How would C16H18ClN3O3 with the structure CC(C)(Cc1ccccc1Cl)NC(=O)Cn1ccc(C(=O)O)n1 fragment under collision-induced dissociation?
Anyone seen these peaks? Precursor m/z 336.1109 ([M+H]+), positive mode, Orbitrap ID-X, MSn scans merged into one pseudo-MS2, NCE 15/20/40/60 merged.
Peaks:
>30% at m/z 95.0239 [C4H3N2O+] 125.0150 [C7H6Cl+] 152.0454 [C6H6N3O2+] 170.0561 [C6H8N3O3+].
5-30% at m/z 40.0182 [C2H2N+] 58.0287 [C2H4NO+] 81.0446 [C4H5N2+] 89.0385 [C7H5+] 94.0399 [C4H4N3+] 113.0344 [C4H5N2O2+] 167.0624 [C10H12Cl+].
<5% at m/z 54.0338 [C3H4N+] 63.0229 90.0463 [C7H6+] 98.9995.
